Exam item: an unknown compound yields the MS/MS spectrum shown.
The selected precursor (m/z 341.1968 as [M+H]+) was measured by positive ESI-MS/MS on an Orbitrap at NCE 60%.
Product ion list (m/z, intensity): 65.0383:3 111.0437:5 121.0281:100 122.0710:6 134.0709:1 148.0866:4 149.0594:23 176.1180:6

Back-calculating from [M+H]+, 341.1968 - 1.0073 yields a neutral mass of 340.1895 Da.
Taking C19H24N4O2 from the 19 candidates at 5 ppm (-1.2 ppm error, RDBE 10).
Peak-by-peak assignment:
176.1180 C10H14N3+, loss of C9H11NO2
149.0594 C9H9O2+, loss of C10H16N4
148.0866 C8H10N3+, loss of C11H15NO2
122.0710 C6H8N3+, loss of C13H17NO2
121.0281 C7H5O2+, loss of C12H20N4
Explained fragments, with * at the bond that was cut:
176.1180 *C1CCCN(c2ccc(C)nn2)C1
149.0594 *C(=O)c1ccc(OCC)cc1
121.0281 *Oc1ccc(C(*)=O)cc1
Formula C19H24N4O2 - structure CCOc1ccc(C(=O)NC2CCCN(c3ccc(C)nn3)C2)cc1.
